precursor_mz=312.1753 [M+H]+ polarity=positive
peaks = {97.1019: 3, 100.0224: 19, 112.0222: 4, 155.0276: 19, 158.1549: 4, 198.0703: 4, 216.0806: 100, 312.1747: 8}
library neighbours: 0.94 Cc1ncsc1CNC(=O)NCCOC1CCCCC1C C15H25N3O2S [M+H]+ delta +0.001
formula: C15H25N3O2S
name: 3-[(2-methyl-1,3-thiazol-5-yl)methyl]-1-{2-[(2-methylcyclohexyl)oxy]ethyl}urea
smiles: O(CCNC(=O)NCc1cnc(C)s1)C1CCCCC1C
instrument: Bruker timsTOF Pro 2
collision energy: 20 eV
